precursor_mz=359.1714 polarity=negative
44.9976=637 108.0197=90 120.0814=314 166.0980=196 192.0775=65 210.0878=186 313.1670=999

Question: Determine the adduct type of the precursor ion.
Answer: [M+HCOO]-
Question: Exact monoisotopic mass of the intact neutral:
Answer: 314.1743
Question: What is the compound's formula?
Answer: C17H22N4O2
Question: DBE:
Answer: 9
Question: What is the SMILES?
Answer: Cc1ccc(NC(=O)Nc2cnn(C3CCOCC3)c2)cc1C
Question: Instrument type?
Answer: Orbitrap ID-X
Question: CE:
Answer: NCE 20%
